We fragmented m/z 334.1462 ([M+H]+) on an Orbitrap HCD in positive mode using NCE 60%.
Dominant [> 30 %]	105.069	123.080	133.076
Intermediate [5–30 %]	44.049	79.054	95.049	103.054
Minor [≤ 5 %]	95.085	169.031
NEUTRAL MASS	333.1399
PRECURSOR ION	C18H24NO3S+
FRAGMENTS	123.080 C8H11O+, 105.069 C8H9+, 103.054 C8H7+, 79.054 C6H7+, 44.049 C2H6N+
FORMULA	C18H23NO3S
RDBE	8
GROUPS	sulfonamide, benzene ring
SMILES	Cc1cc(C)cc(OCCNS(=O)(=O)c2ccc(C)c(C)c2)c1
